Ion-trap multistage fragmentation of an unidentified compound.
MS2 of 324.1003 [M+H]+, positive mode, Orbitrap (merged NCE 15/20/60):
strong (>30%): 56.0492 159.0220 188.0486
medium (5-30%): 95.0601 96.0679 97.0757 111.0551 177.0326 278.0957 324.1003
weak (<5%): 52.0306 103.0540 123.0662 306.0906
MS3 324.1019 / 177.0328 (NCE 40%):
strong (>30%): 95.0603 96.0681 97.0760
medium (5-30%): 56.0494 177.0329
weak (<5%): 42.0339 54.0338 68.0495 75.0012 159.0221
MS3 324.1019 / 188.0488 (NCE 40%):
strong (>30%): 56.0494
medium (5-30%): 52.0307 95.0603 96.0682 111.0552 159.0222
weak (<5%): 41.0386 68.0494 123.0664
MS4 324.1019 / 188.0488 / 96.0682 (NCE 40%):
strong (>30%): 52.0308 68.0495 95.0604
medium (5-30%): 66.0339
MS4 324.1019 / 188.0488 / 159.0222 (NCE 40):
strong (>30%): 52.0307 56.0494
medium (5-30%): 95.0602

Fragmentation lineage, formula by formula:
C14H18N3O4S+, minus C8H8O2 gives C6H10N3O2S+, minus CH2NO2S gives C5H8N2+
C14H18N3O4S+, minus C8H8O2 gives C6H10N3O2S+, minus CH3N gives C5H7N2O2S+
Formula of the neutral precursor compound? C14H17N3O4S
SMILES: Cc1c(S(=O)(=O)NCC(C(=O)O)c2ccccc2)cnn1C
